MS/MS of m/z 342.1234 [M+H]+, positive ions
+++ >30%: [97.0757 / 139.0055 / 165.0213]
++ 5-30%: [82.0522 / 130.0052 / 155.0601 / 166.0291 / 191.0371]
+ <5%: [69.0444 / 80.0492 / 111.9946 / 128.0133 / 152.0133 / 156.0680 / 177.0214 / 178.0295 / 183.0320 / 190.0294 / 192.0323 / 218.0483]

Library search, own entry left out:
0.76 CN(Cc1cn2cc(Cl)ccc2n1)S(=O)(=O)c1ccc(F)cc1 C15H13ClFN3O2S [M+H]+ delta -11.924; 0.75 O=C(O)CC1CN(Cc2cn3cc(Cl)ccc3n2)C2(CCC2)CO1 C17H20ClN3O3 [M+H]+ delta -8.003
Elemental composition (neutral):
C16H16ClN7
Predicted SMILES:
CCc1nccn1Cc1cn(Cc2cn3cc(Cl)ccc3n2)nn1
Which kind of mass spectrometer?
Orbitrap ID-X
CE:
60% (normalized)
